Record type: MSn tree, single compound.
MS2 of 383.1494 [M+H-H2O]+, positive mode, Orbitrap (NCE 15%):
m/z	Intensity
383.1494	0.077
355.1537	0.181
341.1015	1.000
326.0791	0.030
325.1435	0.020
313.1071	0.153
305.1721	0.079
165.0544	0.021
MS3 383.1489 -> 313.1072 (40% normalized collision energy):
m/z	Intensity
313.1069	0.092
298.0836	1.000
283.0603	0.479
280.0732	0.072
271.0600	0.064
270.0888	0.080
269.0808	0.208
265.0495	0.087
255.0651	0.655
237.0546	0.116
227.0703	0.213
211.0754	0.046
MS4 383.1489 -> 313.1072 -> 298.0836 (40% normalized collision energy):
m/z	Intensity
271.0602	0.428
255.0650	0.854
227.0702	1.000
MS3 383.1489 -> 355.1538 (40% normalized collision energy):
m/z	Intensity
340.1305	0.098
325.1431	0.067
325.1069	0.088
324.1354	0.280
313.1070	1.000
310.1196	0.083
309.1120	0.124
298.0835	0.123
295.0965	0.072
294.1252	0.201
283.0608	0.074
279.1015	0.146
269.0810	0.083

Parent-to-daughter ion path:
C22H23O6+ -(C4H6O)-> C18H17O5+ -(CH3)-> C17H14O5+
C22H23O6+ -(CO)-> C21H23O5+
formula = C22H24O7
np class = Shikimates and Phenylpropanoids / Lignans
smiles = COC1=C(OC)C(=O)C23C(=C1)CC(C)C2(C)C(O)c1cc2c(c(OC)c13)OCO2
name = Heteroclitin G
main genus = Kadsura
